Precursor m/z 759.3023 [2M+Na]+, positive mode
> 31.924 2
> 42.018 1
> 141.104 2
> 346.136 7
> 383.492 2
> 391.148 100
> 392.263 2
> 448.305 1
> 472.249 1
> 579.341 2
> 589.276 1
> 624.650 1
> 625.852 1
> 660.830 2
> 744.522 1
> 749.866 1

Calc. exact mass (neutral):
368.1570
Formula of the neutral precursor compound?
C18H25FN2O3S
Which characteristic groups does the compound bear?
amide, sulfonamide, benzene ring, piperidine
Best-matching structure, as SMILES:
O=C(NC1CCCCC1F)c1ccc(S(=O)(=O)N2CCCCC2)cc1
Instrument:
Bruker timsTOF Pro 2
CE:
20 eV
CCS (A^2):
225.2
